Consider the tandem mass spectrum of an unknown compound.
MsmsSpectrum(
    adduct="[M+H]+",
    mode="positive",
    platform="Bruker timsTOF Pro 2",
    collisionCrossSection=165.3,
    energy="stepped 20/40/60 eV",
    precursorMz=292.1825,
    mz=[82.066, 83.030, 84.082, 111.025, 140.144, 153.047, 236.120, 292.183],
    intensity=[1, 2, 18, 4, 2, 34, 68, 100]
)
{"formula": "C16H22FN3O", "smiles": "c1(NC2CCN(C(C)(C)C)CC2)nc2cc(F)ccc2o1"}
